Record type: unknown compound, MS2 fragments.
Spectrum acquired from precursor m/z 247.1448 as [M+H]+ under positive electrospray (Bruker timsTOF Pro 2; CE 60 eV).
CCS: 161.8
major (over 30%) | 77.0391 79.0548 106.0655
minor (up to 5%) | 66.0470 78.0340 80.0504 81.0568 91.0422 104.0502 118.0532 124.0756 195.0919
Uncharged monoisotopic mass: 246.1368. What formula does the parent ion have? C14H19N2O2+. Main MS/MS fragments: 106.0655 C7H8N+, 79.0548 C6H7+, 77.0391 C6H5+. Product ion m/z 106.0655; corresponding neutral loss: C7H11NO2. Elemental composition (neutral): C14H18N2O2. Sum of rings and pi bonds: 7. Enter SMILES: C=CC1OCCC1NC(=O)c1cc(CC)ccn1.
